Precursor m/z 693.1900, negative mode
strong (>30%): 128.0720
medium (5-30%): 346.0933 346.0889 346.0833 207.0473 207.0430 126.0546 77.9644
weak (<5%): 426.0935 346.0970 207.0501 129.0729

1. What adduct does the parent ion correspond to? [2M-H]-
2. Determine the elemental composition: C13H21N3O4S2
3. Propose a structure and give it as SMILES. CCc1cnc(CCNS(=O)(=O)N2CCC(C(=O)O)CC2)s1
4. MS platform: Bruker timsTOF Pro 2
5. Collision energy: 60 eV
6. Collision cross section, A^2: 242.7
